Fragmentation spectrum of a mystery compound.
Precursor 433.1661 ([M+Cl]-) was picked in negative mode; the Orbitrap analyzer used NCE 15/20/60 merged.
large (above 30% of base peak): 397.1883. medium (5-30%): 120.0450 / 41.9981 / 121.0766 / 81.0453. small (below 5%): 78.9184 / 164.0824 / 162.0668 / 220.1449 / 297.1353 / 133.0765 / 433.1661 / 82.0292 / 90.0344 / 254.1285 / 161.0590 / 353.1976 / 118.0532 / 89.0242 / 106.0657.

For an [M+Cl]- ion, the uncharged species has mass 433.1661 - 34.9694 = 398.1967 Da.
5 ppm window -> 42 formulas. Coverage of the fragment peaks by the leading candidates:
C18H27FN4O5 +0.4 ppm, 95%
C14H26N10O2S +1.5 ppm, 94%
C12H28FN8O4P +3.0 ppm, 94%
C21H26N4O4 +3.2 ppm, 96%
C19H28F2N4OS +3.8 ppm, 94%
The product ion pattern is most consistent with C21H26N4O4 (mass error +3.2 ppm, RDBE 11).
Observed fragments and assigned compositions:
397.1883 C21H25N4O4-, loss of hydrogen chloride (ClH)
121.0766 C7H9N2-, loss of C14H17ClN2O4
120.0450 C7H6NO-, loss of C14H20ClN3O3
81.0453 C4H5N2-, loss of C17H21ClN2O4
41.9981 CNO-, loss of C20H26ClN3O3; cyanate
The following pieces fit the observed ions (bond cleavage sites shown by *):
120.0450 *NC(=O)c1cccc(*)c1
81.0453 *c1cnn(C)c1
Candidate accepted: Cn1cc(C2C(CNC(=O)c3cccc(C(=O)O)c3)CC(=O)N2C(C)(C)C)cn1, C21H26N4O4.
Remember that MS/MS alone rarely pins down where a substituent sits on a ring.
